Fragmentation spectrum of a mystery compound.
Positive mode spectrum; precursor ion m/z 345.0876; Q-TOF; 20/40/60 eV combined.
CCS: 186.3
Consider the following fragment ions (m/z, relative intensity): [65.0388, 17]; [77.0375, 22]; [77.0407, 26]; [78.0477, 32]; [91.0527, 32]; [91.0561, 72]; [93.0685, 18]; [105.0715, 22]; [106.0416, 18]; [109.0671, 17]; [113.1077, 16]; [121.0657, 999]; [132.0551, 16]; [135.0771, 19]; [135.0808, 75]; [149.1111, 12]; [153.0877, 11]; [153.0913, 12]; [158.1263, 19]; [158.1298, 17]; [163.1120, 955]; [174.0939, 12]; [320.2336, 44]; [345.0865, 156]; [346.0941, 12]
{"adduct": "[M+Na]+", "formula": "C15H18N2O4S", "smiles": "CCc1ccc(C(COC)NC(=O)c2cc(C(N)=O)cs2)o1"}
